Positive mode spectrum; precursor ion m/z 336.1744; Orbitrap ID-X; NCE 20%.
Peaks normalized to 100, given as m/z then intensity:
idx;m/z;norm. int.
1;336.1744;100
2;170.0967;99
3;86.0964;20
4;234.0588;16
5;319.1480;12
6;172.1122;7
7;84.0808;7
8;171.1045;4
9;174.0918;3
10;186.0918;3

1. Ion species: [M+H]+
2. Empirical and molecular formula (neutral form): C17H25N3O2S
3. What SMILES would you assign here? c1cc(S(=O)(=O)NCCCCCN)c2cccc(N(C)C)c2c1
4. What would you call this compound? Dansylcadaverine
